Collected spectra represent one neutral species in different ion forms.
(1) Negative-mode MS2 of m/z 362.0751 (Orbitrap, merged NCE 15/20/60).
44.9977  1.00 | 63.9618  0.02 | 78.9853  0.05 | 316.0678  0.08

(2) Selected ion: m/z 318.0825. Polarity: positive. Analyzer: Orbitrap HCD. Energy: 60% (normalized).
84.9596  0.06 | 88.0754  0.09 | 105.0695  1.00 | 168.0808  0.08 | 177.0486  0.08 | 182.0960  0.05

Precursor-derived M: 317.0769 from 362.0751 as [M+HCOO]-, 317.0752 from 318.0825 as [M+H]+.
{"formula": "C13H19NO4S2", "fragments": "from the [M+H]+ precursor, 105.0695 C8H9+", "name": "1-((3-methylbenzyl)sulfonyl)-3-(methylsulfonyl)pyrrolidine", "smiles": "Cc1cccc(CS(=O)(=O)N2CCC(S(C)(=O)=O)C2)c1"}
